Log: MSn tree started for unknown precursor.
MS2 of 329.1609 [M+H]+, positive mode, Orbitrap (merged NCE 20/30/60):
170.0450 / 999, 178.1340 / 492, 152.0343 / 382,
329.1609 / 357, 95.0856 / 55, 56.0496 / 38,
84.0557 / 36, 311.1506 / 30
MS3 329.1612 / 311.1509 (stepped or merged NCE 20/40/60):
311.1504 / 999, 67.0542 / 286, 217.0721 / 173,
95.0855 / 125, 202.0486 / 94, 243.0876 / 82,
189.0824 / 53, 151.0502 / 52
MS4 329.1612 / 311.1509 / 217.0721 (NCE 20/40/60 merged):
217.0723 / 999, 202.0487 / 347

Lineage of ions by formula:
C17H21N4O3+, minus H2O gives C17H19N4O2+, minus C7H10 gives C10H9N4O2+
Based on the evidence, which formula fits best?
C17H20N4O3
SMILES:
COc1cc[nH]c(=O)c1C(=O)Nc1cc(C2CC3CCC2C3)[nH]n1
